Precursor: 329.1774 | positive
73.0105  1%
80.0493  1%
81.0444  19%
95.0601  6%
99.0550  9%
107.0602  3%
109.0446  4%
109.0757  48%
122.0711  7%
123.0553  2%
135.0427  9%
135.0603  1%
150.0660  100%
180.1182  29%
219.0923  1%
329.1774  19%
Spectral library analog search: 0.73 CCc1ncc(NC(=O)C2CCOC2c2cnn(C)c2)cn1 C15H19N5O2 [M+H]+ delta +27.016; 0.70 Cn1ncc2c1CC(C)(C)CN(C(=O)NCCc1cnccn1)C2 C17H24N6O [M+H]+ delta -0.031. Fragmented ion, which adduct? [M+H]+. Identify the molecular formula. C18H21FN4O. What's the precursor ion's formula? C18H22FN4O+. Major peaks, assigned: 180.1182 C11H15FN+, 150.0660 C7H8N3O+, 109.0757 C6H9N2+. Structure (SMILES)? CCc1ncc(NC(=O)N2CCC(Cc3ccc(F)cc3)C2)cn1. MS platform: Orbitrap ID-X. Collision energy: NCE 20/30/60 merged.
